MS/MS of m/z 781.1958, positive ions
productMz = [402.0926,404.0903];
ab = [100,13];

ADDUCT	[2M+Na]+
NEUTRAL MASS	379.1024
FORMULA	C17H21N3O3S2
PRECURSOR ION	C34H42N6NaO6S4+
INSTRUMENT	Bruker timsTOF Pro 2
COLLISION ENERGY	40 eV
CCS	276.6
